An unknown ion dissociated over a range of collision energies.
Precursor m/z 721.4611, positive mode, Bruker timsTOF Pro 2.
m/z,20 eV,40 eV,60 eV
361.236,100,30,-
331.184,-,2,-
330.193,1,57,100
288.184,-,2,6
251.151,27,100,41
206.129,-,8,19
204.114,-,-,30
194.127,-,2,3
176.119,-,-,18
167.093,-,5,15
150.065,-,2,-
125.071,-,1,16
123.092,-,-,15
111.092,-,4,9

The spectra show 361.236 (C18H29N6O2+) as the strongest signal at low energy, with 330.193 (C17H24N5O2+) taking its place at high energy.
Adduct	[2M+H]+
Fragments	361.236 C18H29N6O2+; 330.193 C17H24N5O2+; 251.151 C12H19N4O2+; 206.129 C11H16N3O+; 204.114 C11H14N3O+; 176.119 C10H14N3+; 167.093 C7H11N4O+; 125.071 C6H9N2O+
Formula	C18H28N6O2
Smiles	C(NC1CC(=O)N(C)C1c1c(C)nn(C)c1C)c1noc(C(C)(C)C)n1
